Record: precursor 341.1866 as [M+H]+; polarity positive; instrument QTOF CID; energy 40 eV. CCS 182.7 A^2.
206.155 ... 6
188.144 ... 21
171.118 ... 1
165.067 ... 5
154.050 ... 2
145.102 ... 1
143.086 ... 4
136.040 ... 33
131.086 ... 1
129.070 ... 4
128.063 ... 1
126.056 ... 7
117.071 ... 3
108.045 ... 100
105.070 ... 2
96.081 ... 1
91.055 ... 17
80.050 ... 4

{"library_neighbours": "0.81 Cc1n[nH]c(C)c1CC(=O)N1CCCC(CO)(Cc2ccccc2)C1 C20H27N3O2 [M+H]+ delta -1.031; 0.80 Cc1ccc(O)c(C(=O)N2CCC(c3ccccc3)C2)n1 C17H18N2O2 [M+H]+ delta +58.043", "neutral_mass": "340.1787", "formula": "C20H24N2O3", "fragments": "206.155 C13H20NO+, 188.144 C13H18N+, 165.067 C8H9N2O2+, 143.086 C11H11+, 136.040 C7H6NO2+, 129.070 C10H9+, 108.045 C6H6NO+, 91.055 C7H7+", "smiles": "Cc1cc(O)nc(C(=O)N2CCC(CO)(Cc3ccccc3)CC2)c1"}
